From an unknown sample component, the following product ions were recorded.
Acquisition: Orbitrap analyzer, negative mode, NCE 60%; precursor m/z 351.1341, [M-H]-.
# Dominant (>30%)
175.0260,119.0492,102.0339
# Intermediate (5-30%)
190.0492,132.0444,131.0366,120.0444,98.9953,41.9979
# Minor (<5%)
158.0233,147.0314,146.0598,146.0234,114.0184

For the [M-H]- case the neutral comes to 351.1341 + 1.0073 = 352.1414 Da.
5 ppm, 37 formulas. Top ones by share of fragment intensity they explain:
C14H21N6O3P +0.3 ppm, 100%
C13H17FN8O3 +1.7 ppm, 100%
C18H22F2N2OS -2.0 ppm, 97%
C20H20N2O4 -2.6 ppm, 100%
Rather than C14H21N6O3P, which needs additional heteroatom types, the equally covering C20H20N2O4 is selected (-2.6 ppm, RDBE 12).
Peak-by-peak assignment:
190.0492 C10H8NO3-, loss of C10H11NO
132.0444 C8H6NO-, loss of C12H13NO3
131.0366 C8H5NO-, loss of C12H14NO3
120.0444 C7H6NO-, loss of C13H13NO3
119.0492 C8H7O-, loss of C12H12N2O3
102.0339 C7H4N-, loss of C13H15NO4
41.9979 CNO-, loss of C19H19NO3; cyanate
Fragmentation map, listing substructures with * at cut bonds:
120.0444 *NC(=O)c1ccccc1*
With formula C20H20N2O4, the structure that explains the spectrum is COC(=O)C(Cc1c[nH]c2ccccc12)NC(=O)c1ccccc1OC.
